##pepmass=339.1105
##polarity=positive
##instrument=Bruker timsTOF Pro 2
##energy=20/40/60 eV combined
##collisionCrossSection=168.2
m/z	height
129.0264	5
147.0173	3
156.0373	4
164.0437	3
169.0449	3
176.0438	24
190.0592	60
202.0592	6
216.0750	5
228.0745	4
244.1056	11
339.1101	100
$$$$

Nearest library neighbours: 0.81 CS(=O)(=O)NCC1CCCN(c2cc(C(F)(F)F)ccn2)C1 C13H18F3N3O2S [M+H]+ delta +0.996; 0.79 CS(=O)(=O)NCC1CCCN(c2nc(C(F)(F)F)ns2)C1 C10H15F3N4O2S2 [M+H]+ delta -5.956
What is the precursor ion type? [M+H]+
Mass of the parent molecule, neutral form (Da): 338.1024
Candidate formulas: C11H20Cl2N6O2 (+2.2 ppm), C15H11FN8O (-2.3 ppm), C12H17F3N4O2S (+2.3 ppm), C13H20ClFN2O5 (-3.7 ppm); 84 CHNOPSFCl formulas within 10 ppm
What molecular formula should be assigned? C12H17F3N4O2S
RDB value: 5
In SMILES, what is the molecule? CS(=O)(=O)NCC1CCCN(c2nccc(C(F)(F)F)n2)C1
